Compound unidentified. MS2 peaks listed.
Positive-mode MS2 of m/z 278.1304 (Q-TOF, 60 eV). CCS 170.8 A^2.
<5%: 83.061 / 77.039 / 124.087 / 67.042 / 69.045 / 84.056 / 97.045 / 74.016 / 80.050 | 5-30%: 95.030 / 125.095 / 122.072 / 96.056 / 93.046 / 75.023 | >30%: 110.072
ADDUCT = [M+H]+
NEUTRAL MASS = 277.1227
PRECURSOR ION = C14H17FN3O2+
FRAGMENTS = 96.056 C4H6N3+; 95.030 C6H4F+; 75.023 C6H3+
DIAGNOSTIC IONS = 77.039 = phenyl
FORMULA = C14H16FN3O2
RDBE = 8
GROUPS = amide, benzene ring, pyrazole, aryl fluoride
SMILES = CC(C)c1cc(NC(=O)COc2ccc(F)cc2)[nH]n1
